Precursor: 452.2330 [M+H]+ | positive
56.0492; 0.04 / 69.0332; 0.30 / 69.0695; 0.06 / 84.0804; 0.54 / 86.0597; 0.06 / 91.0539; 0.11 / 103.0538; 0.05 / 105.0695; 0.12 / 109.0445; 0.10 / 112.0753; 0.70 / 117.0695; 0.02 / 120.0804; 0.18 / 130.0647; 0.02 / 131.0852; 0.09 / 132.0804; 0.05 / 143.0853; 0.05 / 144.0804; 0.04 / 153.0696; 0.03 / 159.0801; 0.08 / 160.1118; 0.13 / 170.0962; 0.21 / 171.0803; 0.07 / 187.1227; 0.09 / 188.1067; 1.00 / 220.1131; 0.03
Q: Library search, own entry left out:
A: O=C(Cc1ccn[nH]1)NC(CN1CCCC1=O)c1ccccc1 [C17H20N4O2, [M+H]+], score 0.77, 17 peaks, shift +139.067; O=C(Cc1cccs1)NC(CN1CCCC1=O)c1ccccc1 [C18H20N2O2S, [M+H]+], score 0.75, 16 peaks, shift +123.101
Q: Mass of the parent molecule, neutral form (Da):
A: 451.2271
Q: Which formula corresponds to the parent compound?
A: C26H30FN3O3
Q: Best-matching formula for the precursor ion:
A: C26H31FN3O3+
Q: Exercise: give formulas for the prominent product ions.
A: 188.1067 C12H14NO+, 170.0962 C12H12N+, 112.0753 C6H10NO+, 84.0804 C5H10N+, 69.0332 C4H5O+
Q: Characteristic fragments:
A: 109.0445 = fluorobenzyl; 91.0539 = benzyl/tropylium; 84.0804 = tetrahydropyridinium (piperidine type)
Q: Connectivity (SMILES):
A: O=C(NC(CN1CCCC1=O)c1ccccc1)C1CCCN(C(=O)Cc2ccc(F)cc2)C1
Q: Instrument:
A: Orbitrap ID-X
Q: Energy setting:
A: NCE 60
